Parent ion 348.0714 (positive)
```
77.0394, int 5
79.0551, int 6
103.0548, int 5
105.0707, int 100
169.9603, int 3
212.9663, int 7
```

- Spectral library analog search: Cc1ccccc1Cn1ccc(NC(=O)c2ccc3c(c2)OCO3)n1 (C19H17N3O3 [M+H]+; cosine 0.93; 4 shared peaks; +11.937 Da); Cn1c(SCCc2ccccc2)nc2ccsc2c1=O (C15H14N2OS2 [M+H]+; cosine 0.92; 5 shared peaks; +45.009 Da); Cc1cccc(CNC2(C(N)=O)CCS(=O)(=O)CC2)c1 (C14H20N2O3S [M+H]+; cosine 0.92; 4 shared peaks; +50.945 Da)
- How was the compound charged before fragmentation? [M+H]+
- Predicted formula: C16H18BrN3O
- Tentative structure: Cc1ccc(CN(C)C(=O)Nc2ccc(Br)c(C)n2)cc1
- MS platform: Bruker timsTOF Pro 2
- Which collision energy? 40 eV
- Collision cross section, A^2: 173.3
